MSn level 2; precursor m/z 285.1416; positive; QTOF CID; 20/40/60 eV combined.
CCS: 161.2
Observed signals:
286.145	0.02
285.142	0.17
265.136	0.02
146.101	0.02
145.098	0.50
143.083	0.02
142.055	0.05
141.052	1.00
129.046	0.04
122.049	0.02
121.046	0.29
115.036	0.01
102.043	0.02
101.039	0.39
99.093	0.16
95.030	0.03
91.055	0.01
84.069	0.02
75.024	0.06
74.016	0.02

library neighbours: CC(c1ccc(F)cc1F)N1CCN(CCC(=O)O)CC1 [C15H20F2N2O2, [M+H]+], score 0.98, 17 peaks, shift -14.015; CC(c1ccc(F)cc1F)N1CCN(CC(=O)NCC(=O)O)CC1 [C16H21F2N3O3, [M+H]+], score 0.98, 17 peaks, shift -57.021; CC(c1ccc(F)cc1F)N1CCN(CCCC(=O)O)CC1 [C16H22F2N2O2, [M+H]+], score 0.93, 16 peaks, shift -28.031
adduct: [M+H]+
neutral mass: 284.1336
formula: C14H18F2N2O2
fragments: 145.098 C6H13N2O2+; 141.052 C8H7F2+; 99.093 C5H11N2+
name: 2-{4-[1-(2,4-difluorophenyl)ethyl]piperazin-1-yl}acetic acid
smiles: CC(c1ccc(F)cc1F)N1CCN(CC(=O)O)CC1
